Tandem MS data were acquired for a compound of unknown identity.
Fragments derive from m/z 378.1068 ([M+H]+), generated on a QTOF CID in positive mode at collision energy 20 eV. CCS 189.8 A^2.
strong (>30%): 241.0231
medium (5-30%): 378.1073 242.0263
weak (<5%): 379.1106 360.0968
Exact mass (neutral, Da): 377.0987. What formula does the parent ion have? C18H15F3N3O3+. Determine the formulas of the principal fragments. 241.0231 C10H4F3N2O2+. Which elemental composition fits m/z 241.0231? C10H4F3N2O2+. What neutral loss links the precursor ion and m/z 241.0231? C8H11NO. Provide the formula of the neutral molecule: C18H14F3N3O3. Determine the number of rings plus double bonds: 12. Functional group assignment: amide, methoxy, benzene ring, trifluoromethyl. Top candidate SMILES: COc1cc(C)ccc1NC(=O)c1ccc(-c2noc(C(F)(F)F)n2)cc1.
